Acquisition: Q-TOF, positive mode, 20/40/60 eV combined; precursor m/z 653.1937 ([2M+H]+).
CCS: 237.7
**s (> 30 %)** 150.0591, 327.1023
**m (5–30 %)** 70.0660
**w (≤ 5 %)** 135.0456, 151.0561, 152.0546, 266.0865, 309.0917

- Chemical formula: C14H18N2O5S
- Which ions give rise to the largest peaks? 150.0591 C5H12NO2S+; 135.0456 C8H7O2+; 70.0660 C4H8N+
- Propose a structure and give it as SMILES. CN(C(=O)NCc1cccc(C(=O)O)c1)C1CCS(=O)(=O)C1
- Name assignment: 3-({[(1,1-dioxo-1lambda6-thiolan-3-yl)(methyl)carbamoyl]amino}methyl)benzoic acid
